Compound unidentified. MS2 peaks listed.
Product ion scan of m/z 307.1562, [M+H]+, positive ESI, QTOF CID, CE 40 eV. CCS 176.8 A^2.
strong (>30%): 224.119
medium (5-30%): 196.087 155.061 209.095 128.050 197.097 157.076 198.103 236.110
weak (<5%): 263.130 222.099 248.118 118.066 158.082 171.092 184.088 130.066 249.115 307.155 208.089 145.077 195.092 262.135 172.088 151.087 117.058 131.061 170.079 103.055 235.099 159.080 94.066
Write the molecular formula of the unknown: C18H18N4O. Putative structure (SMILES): Cc1cc(C2CCCN2c2cncc(-c3ccccc3)n2)no1.
